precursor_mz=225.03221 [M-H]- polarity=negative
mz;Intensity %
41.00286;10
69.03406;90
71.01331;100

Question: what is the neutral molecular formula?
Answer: C11H11ClO3
Question: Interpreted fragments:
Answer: 71.01331 C3H3O2-, 69.03406 C4H5O-, 41.00286 C2HO-
Question: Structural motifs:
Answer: carboxylic acid, alcohol, benzene ring, aryl chloride
Question: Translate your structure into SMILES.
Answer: c1ccc(Cl)cc1C1(O)CC(C(=O)O)C1
Question: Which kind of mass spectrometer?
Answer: Orbitrap ID-X
Question: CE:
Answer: NCE 60%
